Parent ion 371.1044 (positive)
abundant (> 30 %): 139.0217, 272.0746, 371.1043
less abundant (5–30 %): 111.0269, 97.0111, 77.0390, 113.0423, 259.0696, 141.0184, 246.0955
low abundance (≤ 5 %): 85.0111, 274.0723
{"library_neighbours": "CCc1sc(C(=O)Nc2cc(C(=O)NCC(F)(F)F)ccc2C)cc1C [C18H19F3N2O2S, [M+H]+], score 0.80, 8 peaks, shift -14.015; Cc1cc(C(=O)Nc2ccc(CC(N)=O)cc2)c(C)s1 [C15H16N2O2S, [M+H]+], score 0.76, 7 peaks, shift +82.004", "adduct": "[M+H]+", "formula": "C17H17F3N2O2S", "diagnostic_ions": "77.0390 = phenyl", "smiles": "CCc1ccsc1C(=O)Nc1cc(C(=O)NCC(F)(F)F)ccc1C", "instrument": "Bruker timsTOF Pro 2", "collision_energy": "stepped 20/40/60 eV", "ccs": "189.9"}
